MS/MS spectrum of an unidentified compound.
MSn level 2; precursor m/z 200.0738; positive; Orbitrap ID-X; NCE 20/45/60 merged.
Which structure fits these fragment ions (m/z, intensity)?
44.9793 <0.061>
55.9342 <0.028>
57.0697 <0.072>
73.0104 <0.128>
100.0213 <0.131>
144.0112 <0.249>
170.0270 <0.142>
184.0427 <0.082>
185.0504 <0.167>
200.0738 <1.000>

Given [M+H]+, one obtains M = 200.0738 - 1.0073 = 199.0665 Da.
Accurate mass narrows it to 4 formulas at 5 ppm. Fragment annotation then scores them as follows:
C9H13NO2S -0.9 ppm, 97%
C7H7F2N5 -2.2 ppm, 60%
C4H14ClN5S +3.4 ppm, 25%
C6H11F2NO4 +4.6 ppm, 7%
For C9H13NO2S, m/z 100.0213 corresponds to C4H6NS+; C7H7F2N5 offers no such fragment.
The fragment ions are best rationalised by C9H13NO2S (delta -0.9 ppm, RDBE 4).
Key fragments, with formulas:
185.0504 C8H11NO2S+, loss of a methyl radical (CH3)
184.0427 C8H10NO2S+, loss of CH4
170.0270 C7H8NO2S+, loss of C2H6
144.0112 C5H6NO2S+, loss of butene (C4H8)
100.0213 C4H6NS+, loss of C5H8O2
57.0697 C4H9+, loss of C5H5NO2S; butyl cation
Cleaved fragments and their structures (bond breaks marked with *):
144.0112 *c1nc(C)c(C(=O)O)s1
100.0213 *c1nc(C)c(*)s1
57.0697 *C(C)(C)C
Verdict: 2-tert-butyl-4-methyl-1,3-thiazole-5-carboxylic acid, formula C9H13NO2S, SMILES Cc1nc(C(C)(C)C)sc1C(=O)O.
